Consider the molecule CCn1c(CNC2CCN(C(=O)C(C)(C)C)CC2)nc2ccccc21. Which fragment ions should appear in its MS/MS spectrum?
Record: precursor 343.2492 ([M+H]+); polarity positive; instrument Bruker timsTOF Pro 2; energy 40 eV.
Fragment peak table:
+++ over 30%: 159.092 [C10H11N2+] 147.092 [C9H11N2+]
++ 5 to 30%: 119.061 [C7H7N2+]
+ up to 5%: 118.066 131.061 [C8H7N2+]
